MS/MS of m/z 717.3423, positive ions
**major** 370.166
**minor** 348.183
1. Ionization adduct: [2M+Na]+
2. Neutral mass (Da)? 347.1758
3. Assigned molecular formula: C17H22FN5O2
4. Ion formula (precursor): C34H44F2N10NaO4+
5. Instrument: Bruker timsTOF Pro 2
6. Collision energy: 20 eV
7. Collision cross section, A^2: 249.6
